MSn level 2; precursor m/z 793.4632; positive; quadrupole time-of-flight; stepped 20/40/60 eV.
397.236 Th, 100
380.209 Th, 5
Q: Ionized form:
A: [2M+H]+
Q: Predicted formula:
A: C21H28N6O2
Q: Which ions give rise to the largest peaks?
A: 380.209 C21H26N5O2+
Q: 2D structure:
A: CC1CCCN(c2cc(C(=O)N3CCCC(c4cc(C(N)=O)[nH]n4)C3)ccn2)C1
